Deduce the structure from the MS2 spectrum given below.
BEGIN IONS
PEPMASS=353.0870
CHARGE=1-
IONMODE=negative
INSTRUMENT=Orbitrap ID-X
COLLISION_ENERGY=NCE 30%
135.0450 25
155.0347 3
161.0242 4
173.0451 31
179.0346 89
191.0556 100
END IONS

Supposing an [M-H]- ion, M works out to 353.0870 + 1.0073 = 354.0943 Da.
There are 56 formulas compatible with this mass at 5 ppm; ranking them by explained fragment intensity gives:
C10H11FN10O4 -1.7 ppm, 100%
C16H18O9 -2.3 ppm, 100%
C12H14F4N4O4 -2.4 ppm, 100%
C10H19N4O8P +0.6 ppm, 98%
Fragment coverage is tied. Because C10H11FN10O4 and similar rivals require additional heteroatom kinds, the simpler C16H18O9 is chosen (-2.3 ppm; RDBE 8).
My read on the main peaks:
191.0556 C7H11O6-, loss of a caffeoyl unit (C9H6O3); quinate
179.0346 C9H7O4-, loss of C7H10O5; caffeate
173.0451 C7H9O5-, loss of C9H8O4
161.0242 C9H5O3-, loss of C7H12O6
155.0347 C7H7O4-, loss of C9H10O5
135.0450 C8H7O2-, loss of C8H10O7
Substructures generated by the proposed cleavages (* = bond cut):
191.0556 *OC1CC(O)(C(=O)O)CC(O)C1O
179.0346 *OC(=O)C=Cc1ccc(O)c(O)c1
173.0451 *C1CC(O)(C(=O)O)CC(O)C1O
161.0242 *C(=O)C=Cc1ccc(O)c(O)c1
Output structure OC(=O)C1(O)CC(O)C(O)C(OC(=O)C=Cc2ccc(O)c(O)c2)C1, formula C16H18O9.
Compound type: Organooxygen compounds / Alcohols and polyols
